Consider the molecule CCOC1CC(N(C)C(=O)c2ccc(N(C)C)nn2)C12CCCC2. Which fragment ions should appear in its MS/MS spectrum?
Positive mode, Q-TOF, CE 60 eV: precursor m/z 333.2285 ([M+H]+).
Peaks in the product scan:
77.0386; 446 (C6H5+) / 79.0415; 303 / 79.0542; 1000 (C6H7+) / 80.0369; 52 (C4H4N2+) / 81.0444; 68 (C4H5N2+) / 81.0700; 150 (C6H9+) / 91.0546; 306 (C7H7+) / 93.0449; 267 (C5H5N2+) / 94.0655; 347 (C6H8N+) / 95.0607; 116 / 105.0704; 76 (C8H9+) / 107.0477; 45 (C7H7O+) / 107.0854; 41 (C8H11+) / 122.0601; 177 (C7H8NO+) / 122.0713; 86 (C6H8N3+) / 150.0666; 164 (C7H8N3O+)
CCS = 186.0
